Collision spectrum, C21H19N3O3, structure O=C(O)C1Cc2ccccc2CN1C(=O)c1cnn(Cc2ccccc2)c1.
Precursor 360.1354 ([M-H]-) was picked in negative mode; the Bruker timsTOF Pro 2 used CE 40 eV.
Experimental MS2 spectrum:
{93.0096, 33}
{130.0669, 34}
{157.0759, 100}
{158.0609, 35}
{184.0790, 18}
{197.0583, 18}
{210.0676, 16}
{211.0980, 16}
{224.0829, 90}
{289.1348, 91}
{316.1439, 25}
CCS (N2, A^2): 208.8
